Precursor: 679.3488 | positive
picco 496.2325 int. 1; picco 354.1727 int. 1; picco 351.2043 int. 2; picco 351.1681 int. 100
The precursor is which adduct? [2M+Na]+
State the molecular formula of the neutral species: C19H24N2O3
What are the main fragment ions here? 351.1681 C19H24N2NaO3+
Ring/double-bond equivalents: 9
MS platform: Bruker timsTOF Pro 2
Which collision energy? 20/40/60 eV combined
CCS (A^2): 255.2
